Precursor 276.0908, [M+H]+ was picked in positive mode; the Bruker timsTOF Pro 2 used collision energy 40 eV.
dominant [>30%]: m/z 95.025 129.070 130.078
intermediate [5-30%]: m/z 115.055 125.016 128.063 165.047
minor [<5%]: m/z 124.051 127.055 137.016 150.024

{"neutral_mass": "275.0825", "fragments": "165.047 C10H10Cl+, 130.078 C10H10+, 129.070 C10H9+, 125.016 C7H6Cl+, 95.025 C4H3N2O+", "formula": "C14H14ClN3O", "groups": "amide, benzene ring, pyrrolidine, pyrazole, aryl chloride", "smiles": "O=C(c1cc[nH]n1)N1CCCC1c1ccccc1Cl"}
